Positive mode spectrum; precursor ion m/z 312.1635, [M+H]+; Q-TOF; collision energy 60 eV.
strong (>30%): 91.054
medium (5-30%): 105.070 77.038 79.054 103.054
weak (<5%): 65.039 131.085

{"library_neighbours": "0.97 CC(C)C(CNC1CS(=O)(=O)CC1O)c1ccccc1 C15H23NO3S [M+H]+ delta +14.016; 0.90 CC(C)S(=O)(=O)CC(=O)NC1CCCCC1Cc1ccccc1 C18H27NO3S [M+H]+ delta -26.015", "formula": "C16H25NO3S", "smiles": "C(C)(C)(CNC(=O)CS(=O)(=O)CCC)Cc1ccccc1"}
